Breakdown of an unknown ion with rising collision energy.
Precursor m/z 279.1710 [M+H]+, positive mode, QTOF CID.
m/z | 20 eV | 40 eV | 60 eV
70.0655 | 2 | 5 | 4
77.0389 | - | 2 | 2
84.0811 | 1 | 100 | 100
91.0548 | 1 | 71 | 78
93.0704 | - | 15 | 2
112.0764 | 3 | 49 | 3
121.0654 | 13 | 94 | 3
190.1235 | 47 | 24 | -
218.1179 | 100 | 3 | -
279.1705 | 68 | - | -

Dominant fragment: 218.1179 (C13H16NO2+) at low energy, 84.0811 (C5H10N+) at high energy.
fragments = 218.1179 C13H16NO2+, 190.1235 C12H16NO+, 121.0654 C8H9O+, 112.0764 C6H10NO+, 93.0704 C7H9+, 91.0548 C7H7+, 84.0811 C5H10N+
formula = C15H22N2O3
smiles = O=C(COc1ccccc1CNCCO)N1CCCC1
